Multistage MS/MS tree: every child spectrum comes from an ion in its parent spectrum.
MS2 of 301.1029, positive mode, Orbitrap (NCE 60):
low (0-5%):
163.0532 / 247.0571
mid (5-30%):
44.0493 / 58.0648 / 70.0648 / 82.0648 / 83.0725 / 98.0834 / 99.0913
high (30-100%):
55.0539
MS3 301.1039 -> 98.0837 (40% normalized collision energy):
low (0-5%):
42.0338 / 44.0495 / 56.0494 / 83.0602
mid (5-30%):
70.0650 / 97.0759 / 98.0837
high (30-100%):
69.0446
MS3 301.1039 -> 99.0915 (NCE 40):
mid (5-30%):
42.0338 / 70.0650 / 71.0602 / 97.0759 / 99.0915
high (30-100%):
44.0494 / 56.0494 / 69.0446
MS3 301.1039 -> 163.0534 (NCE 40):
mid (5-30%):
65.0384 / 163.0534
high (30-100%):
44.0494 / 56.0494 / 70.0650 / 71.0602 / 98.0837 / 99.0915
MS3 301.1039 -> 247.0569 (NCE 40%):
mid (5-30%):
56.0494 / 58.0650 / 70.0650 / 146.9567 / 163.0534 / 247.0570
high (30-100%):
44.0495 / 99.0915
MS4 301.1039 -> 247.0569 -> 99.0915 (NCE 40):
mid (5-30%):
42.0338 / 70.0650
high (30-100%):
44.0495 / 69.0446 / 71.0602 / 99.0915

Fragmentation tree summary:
C13H21N2O2S2+ -(C8H11O2S2)-> C5H10N2+
C13H21N2O2S2+ -(C8H10O2S2)-> C5H11N2+
C13H21N2O2S2+ -(C8H10S)-> C5H11N2O2S+
C13H21N2O2S2+ -(C4H6)-> C9H15N2O2S2+ -(C4H4O2S2)-> C5H11N2+
{"adduct": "[M+H]+", "formula": "C13H20N2O2S2", "smiles": "O=S(=O)(c1cccs1)N1CCCN(C2CCC2)CC1"}
